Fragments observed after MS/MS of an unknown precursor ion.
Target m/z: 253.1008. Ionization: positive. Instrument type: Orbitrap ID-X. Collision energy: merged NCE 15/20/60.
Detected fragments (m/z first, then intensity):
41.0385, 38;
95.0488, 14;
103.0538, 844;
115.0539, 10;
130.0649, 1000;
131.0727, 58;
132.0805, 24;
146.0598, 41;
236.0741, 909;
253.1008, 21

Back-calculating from [M+H]+, 253.1008 - 1.0073 yields a neutral mass of 252.0935 Da.
Elemental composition C12H16N2O2S (+1.1 ppm, RDBE 6), picked from 9 formulas within 5 ppm.
Fragment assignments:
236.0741 C12H14NO2S+, loss of ammonia (H3N)
131.0727 C9H9N+, loss of C3H8NO2S
130.0649 C9H8N+, loss of C3H9NO2S
103.0538 C8H7+, loss of C4H10N2O2S
41.0385 C3H5+, loss of C9H12N2O2S
What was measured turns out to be C1(N)c2ccccc2CC1NS(=O)(=O)C1CC1, i.e. C12H16N2O2S.
